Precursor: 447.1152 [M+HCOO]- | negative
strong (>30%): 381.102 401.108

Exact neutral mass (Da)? 402.1162
Molecular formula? C19H19FN4O3S
Proposed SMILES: CNS(=O)(=O)c1cccc(C(C)NC(=O)c2cn[nH]c2-c2ccccc2F)c1
Which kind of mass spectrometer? Orbitrap ID-X
CE: NCE 20%
